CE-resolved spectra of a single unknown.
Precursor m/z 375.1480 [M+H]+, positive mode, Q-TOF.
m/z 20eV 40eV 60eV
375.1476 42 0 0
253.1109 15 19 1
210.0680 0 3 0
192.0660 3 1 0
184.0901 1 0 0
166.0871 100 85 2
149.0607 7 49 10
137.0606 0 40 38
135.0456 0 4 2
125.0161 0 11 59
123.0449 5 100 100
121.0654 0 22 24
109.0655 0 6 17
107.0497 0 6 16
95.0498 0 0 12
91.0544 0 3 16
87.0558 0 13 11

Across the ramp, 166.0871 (C9H12NO2+) is the base peak at the low end and 123.0449 (C7H7O2+) at the high end.
FRAGMENTS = 253.1109 C13H18ClN2O+, 166.0871 C9H12NO2+, 149.0607 C9H9O2+, 137.0606 C8H9O2+, 125.0161 C7H6Cl+, 123.0449 C7H7O2+, 121.0654 C8H9O+, 109.0655 C7H9O+
FORMULA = C20H23ClN2O3
SMILES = CC(C)(CNC(=O)N1CCOc2cc(O)ccc2C1)c1cccc(Cl)c1
NAME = N-[2-(3-chlorophenyl)-2-methylpropyl]-8-hydroxy-2,3,4,5-tetrahydro-1,4-benzoxazepine-4-carboxamide
